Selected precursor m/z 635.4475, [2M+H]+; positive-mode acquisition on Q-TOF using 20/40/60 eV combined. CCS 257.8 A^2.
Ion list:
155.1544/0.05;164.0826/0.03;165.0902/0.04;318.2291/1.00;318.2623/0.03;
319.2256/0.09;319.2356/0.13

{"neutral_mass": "317.2216", "formula": "C17H27N5O", "precursor_ion": "C34H55N10O2+", "fragments": "318.2291 C17H28N5O+, 164.0826 C8H10N3O+, 155.1544 C9H19N2+", "smiles": "O=C(c1cn[nH]c1C1CCNC1)N1CCC(N2CCCCC2)C1", "name": "1-{1-[5-(pyrrolidin-3-yl)-1H-pyrazole-4-carbonyl]pyrrolidin-3-yl}piperidine"}
